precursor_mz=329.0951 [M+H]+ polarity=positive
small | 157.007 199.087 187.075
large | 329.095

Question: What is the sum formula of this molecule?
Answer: C17H16N2O3S
Question: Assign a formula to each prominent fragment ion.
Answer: 157.007 C5H5N2O2S+
Question: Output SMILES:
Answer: CCOc1ccc2cc(S(=O)(=O)Nc3ccncc3)ccc2c1
Question: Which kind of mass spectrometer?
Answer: Orbitrap ID-X
Question: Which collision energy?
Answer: NCE 20%
